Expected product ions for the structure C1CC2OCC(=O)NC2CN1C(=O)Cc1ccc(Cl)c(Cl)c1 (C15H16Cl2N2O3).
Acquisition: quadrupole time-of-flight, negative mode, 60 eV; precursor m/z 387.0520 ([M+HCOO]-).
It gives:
72.0092:4[C2H2NO2-] 74.0256:10[C2H4NO2-] 93.0464:5[C5H5N2-] 95.0622:4[C5H7N2-] 96.0458:5[C5H6NO-] 97.0773:4[C5H9N2-] 107.0623:2[C6H7N2-] 153.0676:6[C7H9N2O2-] 155.0823:84[C7H11N2O2-] 184.9572:100[C8H3Cl2O-]
CCS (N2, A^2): 187.1
